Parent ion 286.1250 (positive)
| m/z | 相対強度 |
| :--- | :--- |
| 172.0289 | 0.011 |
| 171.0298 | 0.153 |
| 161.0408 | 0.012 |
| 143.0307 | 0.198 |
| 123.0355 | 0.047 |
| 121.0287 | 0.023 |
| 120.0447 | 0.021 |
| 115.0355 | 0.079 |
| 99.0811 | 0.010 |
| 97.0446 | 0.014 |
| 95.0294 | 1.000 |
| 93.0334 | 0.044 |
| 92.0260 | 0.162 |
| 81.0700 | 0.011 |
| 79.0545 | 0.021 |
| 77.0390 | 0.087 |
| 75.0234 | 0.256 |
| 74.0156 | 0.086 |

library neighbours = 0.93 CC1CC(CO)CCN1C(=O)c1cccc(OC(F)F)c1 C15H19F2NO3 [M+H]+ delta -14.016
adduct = [M+H]+
neutral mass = 285.1176
formula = C14H17F2NO3
fragments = 171.0298 C10H5NO2+, 143.0307 C7H5F2O+, 115.0355 C6H5F2+, 95.0294 C6H4F+, 92.0260 C6H4O+, 77.0390 C6H5+, 75.0234 C6H3+, 74.0156 C6H2+
smiles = CC1OCCC1(C)NC(=O)c1cccc(OC(F)F)c1
name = 3-(difluoromethoxy)-N-(2,3-dimethyloxolan-3-yl)benzamide
instrument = Bruker timsTOF Pro 2
collision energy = 60 eV
ccs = 162.9
